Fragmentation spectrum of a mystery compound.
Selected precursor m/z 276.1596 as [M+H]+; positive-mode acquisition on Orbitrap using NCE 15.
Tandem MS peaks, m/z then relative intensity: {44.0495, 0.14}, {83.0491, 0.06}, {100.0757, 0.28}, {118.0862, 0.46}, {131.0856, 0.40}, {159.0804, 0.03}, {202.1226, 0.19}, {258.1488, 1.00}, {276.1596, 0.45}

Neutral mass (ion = [M+H]+): 276.1596 - 1.0073 = 275.1523 Da.
Tolerance 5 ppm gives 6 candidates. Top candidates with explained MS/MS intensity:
C16H21NO3 +0.7 ppm, 100%
C13H22FNO4 -3.5 ppm, 37%
C10H22N5O2P +4.4 ppm, 45%
Given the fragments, C16H21NO3 is the most plausible formula (+0.7 ppm; RDBE 7).
Fragment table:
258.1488 C16H20NO2+, loss of water (H2O)
202.1226 C13H16NO+, loss of C3H6O2
131.0856 C10H11+, loss of C6H11NO3
118.0862 C5H12NO2+, loss of C11H10O
100.0757 C5H10NO+, loss of C11H12O2
83.0491 C5H7O+, loss of C11H15NO2
44.0495 C2H6N+, loss of C14H16O3
Assign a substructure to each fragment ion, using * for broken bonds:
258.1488 *C(=O)C(C)C(C)NC(=O)C1CCc2ccccc2C1
202.1226 *C(C)NC(=O)C1CCc2ccccc2C1
131.0856 *C1CCc2ccccc2C1
118.0862 *NC(C)C(C)C(=O)O
Taken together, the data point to CC(NC(=O)C1CCc2ccccc2C1)C(C)C(=O)O (C16H21NO3).
